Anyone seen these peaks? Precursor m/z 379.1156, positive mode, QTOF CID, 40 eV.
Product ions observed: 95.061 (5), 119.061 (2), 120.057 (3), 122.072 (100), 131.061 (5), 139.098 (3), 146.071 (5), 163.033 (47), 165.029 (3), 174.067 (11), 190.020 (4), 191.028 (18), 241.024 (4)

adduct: [M+H]+
candidate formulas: C13H17F3N6O2S (-0.7 ppm), C16H16F2N6OS (+2.3 ppm), C14H28ClFO4S2 (-4.8 ppm); 146 CHNOPSFCl formulas within 10 ppm
formula: C16H16F2N6OS
fragments: 191.028 C9H7N2OS+; 174.067 C9H8N3O+; 146.071 C8H8N3+; 131.061 C8H7N2+; 122.072 C6H8N3+
smiles: O=C(Cn1c(SC(F)F)nc2ccccc21)NCCNc1cnccn1
